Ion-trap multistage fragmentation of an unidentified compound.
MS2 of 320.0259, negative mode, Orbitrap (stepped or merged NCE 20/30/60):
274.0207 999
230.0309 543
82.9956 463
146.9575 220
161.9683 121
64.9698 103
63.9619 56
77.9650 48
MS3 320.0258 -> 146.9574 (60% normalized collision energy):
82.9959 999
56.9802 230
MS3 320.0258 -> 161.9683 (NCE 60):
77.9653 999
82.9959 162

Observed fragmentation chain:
C11H14NO6S2- -(C7H11NO4)-> C4H3O2S2-
C11H14NO6S2- -(C7H10O4)-> C4H4NO2S2-
1. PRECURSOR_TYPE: [M+HCOO]-
2. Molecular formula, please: C10H13NO4S2
3. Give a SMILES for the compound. O=C(O)C1CCN(S(=O)(=O)c2cccs2)CC1
